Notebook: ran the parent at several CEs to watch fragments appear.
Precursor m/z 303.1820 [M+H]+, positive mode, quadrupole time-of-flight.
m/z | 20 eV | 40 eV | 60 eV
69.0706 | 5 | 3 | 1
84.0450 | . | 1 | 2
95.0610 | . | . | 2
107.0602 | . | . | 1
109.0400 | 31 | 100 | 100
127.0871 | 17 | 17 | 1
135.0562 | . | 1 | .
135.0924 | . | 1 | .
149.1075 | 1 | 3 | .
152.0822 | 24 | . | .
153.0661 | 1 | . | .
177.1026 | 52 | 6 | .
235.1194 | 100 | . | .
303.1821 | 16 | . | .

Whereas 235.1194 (C11H15N4O2+) is the most intense fragment under gentle conditions, 109.0400 (C5H5N2O+) prevails under harsh ones.
FRAGMENTS	235.1194 C11H15N4O2+, 177.1026 C10H13N2O+, 152.0822 C7H10N3O+, 127.0871 C6H11N2O+, 109.0400 C5H5N2O+
FORMULA	C16H22N4O2
SMILES	Cc1cc(CN(C)C(=O)c2cc(C)n(C(C)C3CC3)n2)no1
